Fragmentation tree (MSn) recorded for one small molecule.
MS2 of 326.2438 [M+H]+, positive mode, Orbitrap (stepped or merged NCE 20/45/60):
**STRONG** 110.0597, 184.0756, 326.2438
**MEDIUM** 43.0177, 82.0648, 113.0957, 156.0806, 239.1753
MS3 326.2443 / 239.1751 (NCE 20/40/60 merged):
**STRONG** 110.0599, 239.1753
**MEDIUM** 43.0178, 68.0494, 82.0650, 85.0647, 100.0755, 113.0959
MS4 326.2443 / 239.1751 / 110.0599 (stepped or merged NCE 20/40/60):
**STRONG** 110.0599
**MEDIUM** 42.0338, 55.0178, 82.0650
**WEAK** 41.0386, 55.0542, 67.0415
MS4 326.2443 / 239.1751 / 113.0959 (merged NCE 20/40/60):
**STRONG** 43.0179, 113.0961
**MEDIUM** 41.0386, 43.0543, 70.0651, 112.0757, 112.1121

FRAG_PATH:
C17H32N3O3+, minus C4H9NO gives C13H23N2O2+, minus C7H15NO gives C6H8NO+
C17H32N3O3+, minus C4H9NO gives C13H23N2O2+, minus C6H10N2O gives C7H13O+
FORMULA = C17H31N3O3
SMILES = CC(NC1CC(=O)N(CCN2CCOCC2)C1)C1(C)CCCO1
